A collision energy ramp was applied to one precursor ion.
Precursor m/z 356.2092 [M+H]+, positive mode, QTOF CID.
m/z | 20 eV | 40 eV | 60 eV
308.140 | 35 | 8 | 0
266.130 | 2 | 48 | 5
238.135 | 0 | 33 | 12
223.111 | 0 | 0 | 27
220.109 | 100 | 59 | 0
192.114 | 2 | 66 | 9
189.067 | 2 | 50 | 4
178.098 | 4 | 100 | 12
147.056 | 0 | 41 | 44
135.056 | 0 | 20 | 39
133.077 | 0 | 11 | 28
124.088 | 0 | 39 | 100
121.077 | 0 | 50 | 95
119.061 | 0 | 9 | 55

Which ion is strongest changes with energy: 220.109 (C11H14N3O2+) at the low end, 124.088 (C6H10N3+) at the high end.
FRAGMENTS	308.140 C18H18N3O2+; 266.130 C16H16N3O+; 238.135 C15H16N3+; 220.109 C11H14N3O2+; 192.114 C10H14N3O+; 189.067 C10H9N2O2+; 178.098 C9H12N3O+; 147.056 C8H7N2O+
FORMULA	C19H25N5O2
SMILES	Cc1cc(CN)cc(NC(=O)C2CCC(=O)N(C)C2c2cnn(C)c2)c1
